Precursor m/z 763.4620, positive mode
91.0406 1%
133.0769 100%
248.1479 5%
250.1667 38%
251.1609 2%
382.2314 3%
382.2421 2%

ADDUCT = [2M+H]+
FORMULA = C20H27N7O
FRAGMENTS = 382.2314 C20H28N7O+; 250.1667 C12H20N5O+; 133.0769 C8H9N2+
RDBE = 11
GROUPS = amide; secondary amine; nitrile; pyrrolidine; pyrimidine
SMILES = CNC(=O)c1nc(C)c(C)c(N2CCC(NCc3cc(C#N)n(C)c3C)C2)n1
INSTRUMENT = Bruker timsTOF Pro 2
COLLISION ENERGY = 60 eV
CCS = 273.2
